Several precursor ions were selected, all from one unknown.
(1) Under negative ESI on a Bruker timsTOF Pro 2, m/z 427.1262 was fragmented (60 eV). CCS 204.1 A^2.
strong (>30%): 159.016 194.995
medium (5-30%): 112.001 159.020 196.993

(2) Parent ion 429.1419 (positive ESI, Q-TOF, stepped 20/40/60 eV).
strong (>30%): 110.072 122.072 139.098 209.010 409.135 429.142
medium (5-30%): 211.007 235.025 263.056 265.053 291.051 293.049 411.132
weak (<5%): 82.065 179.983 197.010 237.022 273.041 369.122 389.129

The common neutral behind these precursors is 428.1335 from 427.1262 as [M-H]-; 428.1346 from 429.1419 as [M+H]+.
What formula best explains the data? C18H20ClF3N6O
Annotate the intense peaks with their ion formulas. from the [M+H]+ precursor, 409.135 C18H20ClF2N6O+, 291.051 C12H11ClF3N2O+, 209.010 C7H5ClF3N2+, 122.072 C6H8N3+, 110.072 C5H8N3+
Structure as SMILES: O=C(NCc1nnc2n1CCC2)C1CCN(c2ncc(C(F)(F)F)cc2Cl)CC1
